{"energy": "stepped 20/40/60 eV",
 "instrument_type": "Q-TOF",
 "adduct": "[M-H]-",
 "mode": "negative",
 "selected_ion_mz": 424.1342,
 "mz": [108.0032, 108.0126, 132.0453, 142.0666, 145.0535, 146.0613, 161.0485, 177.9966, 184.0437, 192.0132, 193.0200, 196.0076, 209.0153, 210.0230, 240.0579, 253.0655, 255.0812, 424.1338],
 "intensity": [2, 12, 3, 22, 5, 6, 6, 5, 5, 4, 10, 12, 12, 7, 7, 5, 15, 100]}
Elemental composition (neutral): C22H23N3O4S
Candidate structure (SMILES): c1(S(=O)(=O)N(C)C)cccc(C(=O)N(C)CC(=O)Nc2cccc3ccccc23)c1
